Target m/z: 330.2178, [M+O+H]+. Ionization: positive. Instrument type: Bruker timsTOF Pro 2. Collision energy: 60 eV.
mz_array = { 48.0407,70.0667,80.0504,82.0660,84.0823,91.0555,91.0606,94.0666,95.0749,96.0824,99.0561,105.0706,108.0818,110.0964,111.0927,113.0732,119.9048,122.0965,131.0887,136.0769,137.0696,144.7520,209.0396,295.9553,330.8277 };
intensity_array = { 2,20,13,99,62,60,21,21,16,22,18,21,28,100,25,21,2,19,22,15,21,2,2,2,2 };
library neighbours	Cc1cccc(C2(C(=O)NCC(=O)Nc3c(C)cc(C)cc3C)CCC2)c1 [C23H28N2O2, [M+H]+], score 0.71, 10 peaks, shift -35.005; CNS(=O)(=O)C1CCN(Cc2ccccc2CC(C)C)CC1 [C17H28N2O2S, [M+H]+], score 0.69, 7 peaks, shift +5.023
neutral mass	313.2154
formula	C19H27N3O
precursor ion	C19H28N3O2+
fragments	110.0964 C7H12N+; 84.0823 C5H10N+; 82.0660 C5H8N+
diagnostic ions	91.0555 = benzyl/tropylium, 70.0667 = pyrrolinium (proline/pyrrolidine immonium)
smiles	CN1C2CCC1CN(C(=O)NC1CC(c3ccccc3)C1)CC2
